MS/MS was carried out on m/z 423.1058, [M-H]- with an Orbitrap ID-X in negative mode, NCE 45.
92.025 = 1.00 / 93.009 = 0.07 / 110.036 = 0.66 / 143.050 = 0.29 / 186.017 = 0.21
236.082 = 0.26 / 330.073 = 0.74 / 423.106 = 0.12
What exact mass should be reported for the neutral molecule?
424.1147
From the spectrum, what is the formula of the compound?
C22H15F3N4O2
Determine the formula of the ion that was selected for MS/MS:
C22H14F3N4O2-
Double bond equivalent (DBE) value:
16
Molecular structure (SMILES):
Nc1nccc(Oc2ccc3c(C(=O)Nc4cccc(C(F)(F)F)c4)cccc3c2)n1
